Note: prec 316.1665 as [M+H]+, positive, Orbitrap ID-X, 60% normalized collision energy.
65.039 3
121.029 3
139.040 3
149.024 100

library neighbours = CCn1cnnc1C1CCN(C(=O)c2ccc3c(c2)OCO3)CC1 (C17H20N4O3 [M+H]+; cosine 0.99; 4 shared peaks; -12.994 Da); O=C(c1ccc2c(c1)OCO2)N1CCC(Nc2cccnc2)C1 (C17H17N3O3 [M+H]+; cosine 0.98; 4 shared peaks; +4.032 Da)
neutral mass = 315.1583
candidate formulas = C12H24F3N3OS (0.0 ppm), C15H26NO4P (-2.3 ppm), C17H21N3O3 (+3.0 ppm), C14H25ClF3NO (+4.9 ppm), C15H18FN7 (-4.9 ppm); 16 CHNOPSFCl formulas within 5 ppm
formula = C17H21N3O3
smiles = CN(C)C(CNC(=O)c1ccc2c(c1)OCO2)c1cccn1C
